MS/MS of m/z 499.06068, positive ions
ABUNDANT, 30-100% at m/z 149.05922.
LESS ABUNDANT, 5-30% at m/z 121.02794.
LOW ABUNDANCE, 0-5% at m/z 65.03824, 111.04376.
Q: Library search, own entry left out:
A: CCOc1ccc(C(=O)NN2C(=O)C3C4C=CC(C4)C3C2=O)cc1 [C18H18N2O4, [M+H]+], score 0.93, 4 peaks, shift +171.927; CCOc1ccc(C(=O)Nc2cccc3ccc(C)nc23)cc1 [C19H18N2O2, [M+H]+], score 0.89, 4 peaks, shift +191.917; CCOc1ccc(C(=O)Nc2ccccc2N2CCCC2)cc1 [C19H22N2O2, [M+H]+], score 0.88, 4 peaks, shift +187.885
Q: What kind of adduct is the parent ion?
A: [M+H]+
Q: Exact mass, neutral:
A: 498.0539
Q: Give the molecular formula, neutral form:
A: C21H23IO6
Q: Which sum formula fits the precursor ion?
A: C21H24IO6+
Q: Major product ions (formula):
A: 149.05922 C9H9O2+, 121.02794 C7H5O2+
Q: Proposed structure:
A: CCOc1ccc(C(=O)Oc2c(I)c(OCC)cc(OCC)c2C(C)=O)cc1
Q: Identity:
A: 2-acetyl-3,5-diethoxy-6-iodophenyl4-ethoxybenzoate
Q: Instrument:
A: Orbitrap ID-X
Q: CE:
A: stepped or merged NCE 20/30/60
